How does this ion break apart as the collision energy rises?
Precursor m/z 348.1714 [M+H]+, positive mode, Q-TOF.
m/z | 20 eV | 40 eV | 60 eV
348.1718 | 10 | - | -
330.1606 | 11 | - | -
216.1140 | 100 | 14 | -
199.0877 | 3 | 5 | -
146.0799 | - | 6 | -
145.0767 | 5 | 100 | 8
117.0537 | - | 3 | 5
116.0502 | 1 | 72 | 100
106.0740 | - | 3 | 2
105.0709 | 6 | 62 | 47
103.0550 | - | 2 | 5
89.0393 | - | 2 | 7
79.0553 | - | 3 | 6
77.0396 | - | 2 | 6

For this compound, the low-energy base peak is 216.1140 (C12H14N3O+) and the high-energy base peak is 116.0502 (C8H6N+).
Identify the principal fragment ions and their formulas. 330.1606 C21H20N3O+; 216.1140 C12H14N3O+; 145.0767 C9H9N2+; 116.0502 C8H6N+; 105.0709 C8H9+
Which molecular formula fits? C21H21N3O2
State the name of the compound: N-{1-[(4-cyanophenyl)methyl]-2-oxopyrrolidin-3-yl}-2-(2-methylphenyl)acetamide
Top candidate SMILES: Cc1ccccc1CC(=O)NC1CCN(Cc2ccc(C#N)cc2)C1=O
